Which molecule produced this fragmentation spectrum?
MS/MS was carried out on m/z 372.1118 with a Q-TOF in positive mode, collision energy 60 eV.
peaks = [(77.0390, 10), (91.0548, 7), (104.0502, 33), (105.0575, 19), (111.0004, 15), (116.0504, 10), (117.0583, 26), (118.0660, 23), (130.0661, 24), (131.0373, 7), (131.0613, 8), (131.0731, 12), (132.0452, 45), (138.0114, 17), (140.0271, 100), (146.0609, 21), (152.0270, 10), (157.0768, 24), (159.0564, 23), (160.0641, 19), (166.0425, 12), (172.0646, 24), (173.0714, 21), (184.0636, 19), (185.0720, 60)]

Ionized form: [M+H]+
Neutral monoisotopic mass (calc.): 371.1037
Formula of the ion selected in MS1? C19H19ClN3O3+
Fragment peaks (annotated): 140.0271 C7H7ClN+, 132.0452 C8H6NO+, 104.0502 C7H6N+
Which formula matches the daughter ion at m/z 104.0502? C7H6N+
m/z 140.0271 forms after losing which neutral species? C12H12N2O3
Which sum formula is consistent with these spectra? C19H18ClN3O3
Degrees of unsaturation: 12
Which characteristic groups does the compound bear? lactam, methoxy, aniline nitrogen, benzene ring, aryl chloride
Structure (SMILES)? c1(NC2CCN(c3cccc(Cl)c3)C2=O)ccc2oc(COC)nc2c1
Assigned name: 1-(3-chlorophenyl)-3-{[2-(methoxymethyl)-1,3-benzoxazol-5-yl]amino}pyrrolidin-2-one
